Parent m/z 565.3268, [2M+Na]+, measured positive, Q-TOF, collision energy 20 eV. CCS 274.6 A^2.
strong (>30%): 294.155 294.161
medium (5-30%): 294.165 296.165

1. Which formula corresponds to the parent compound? C16H21N3O
2. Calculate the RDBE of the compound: 8
